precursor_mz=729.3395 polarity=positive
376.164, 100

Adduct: [2M+Na]+
Formula: C20H23N3O3
Fragments: 376.164 C20H23N3NaO3+
Instrument: Bruker timsTOF Pro 2
Collision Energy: 20 eV
Ccs: 267.8
